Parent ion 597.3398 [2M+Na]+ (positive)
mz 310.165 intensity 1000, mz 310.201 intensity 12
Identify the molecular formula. C15H21N5O. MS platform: Bruker timsTOF Pro 2. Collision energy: 60 eV. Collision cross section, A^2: 246.3.
